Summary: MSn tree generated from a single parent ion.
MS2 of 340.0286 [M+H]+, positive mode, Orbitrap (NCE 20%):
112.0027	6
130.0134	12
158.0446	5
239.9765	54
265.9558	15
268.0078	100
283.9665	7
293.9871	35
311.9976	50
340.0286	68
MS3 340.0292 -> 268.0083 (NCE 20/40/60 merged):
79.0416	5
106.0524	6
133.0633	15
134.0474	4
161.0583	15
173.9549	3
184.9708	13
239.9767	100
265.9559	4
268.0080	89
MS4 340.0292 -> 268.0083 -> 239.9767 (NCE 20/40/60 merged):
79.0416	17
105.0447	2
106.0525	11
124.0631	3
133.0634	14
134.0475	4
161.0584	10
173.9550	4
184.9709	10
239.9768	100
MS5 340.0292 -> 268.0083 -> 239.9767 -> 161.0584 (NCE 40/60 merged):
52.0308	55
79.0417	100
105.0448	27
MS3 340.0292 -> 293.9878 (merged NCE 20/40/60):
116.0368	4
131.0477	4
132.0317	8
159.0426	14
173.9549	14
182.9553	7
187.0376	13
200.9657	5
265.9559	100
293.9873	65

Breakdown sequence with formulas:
C13H15BrN3O3+ -(C3H4O2)-> C10H11BrN3O+ -(C2H4)-> C8H7BrN3O+
C13H15BrN3O3+ -(C2H6O)-> C11H9BrN3O2+
FORMULA: C13H14BrN3O3
SMILES: CCOc1nc(C(=O)N(CC)c2ccc(Br)cn2)co1
NAME: N-(5-bromopyridin-2-yl)-2-ethoxy-N-ethyl-1,3-oxazole-4-carboxamide
